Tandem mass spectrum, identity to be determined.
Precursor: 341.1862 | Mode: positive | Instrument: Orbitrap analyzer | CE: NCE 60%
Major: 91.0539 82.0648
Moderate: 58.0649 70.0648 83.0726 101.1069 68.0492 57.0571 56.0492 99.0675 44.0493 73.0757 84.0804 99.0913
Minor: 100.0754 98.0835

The [M+H]+ assignment implies a neutral mass of 341.1862 - 1.0073 = 340.1789 Da.
Mass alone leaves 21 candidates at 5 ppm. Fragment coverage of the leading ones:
C20H24N2O3 +0.7 ppm, 100%
C13H24N8OS -1.3 ppm, 100%
C17H25FN2O4 -2.7 ppm, 100%
C15H25ClN6O +3.2 ppm, 100%
C14H25N6O2P +3.7 ppm, 100%
Result: C20H24N2O3 (+0.7 ppm, RDBE 10). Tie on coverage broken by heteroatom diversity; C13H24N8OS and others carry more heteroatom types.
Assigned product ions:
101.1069 C5H13N2+, loss of C15H12O3
91.0539 C7H7+, loss of C13H18N2O3; benzyl/tropylium
83.0726 C5H9N+, loss of C15H16NO3
82.0648 C5H8N+, loss of C15H17NO3
70.0648 C4H8N+, loss of C16H17NO3
68.0492 C4H6N+, loss of C16H19NO3
58.0649 C3H8N+, loss of C17H17NO3
57.0571 C3H7N+, loss of C17H18NO3
56.0492 C3H6N+, loss of C17H19NO3
Correct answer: O=C(COc1ccc(OCc2ccccc2)cc1)N1CCCNCC1 with formula C20H24N2O3
